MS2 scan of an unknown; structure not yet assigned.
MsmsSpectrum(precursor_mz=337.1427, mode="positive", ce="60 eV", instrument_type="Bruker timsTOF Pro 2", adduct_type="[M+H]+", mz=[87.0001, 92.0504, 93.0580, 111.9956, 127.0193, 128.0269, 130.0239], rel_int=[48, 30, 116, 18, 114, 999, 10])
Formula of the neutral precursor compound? C16H21ClN4O2
Elucidated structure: O1CCCC(C(=O)N(C)Cc2cc(Cl)cn2C)C1c1ncc[nH]1
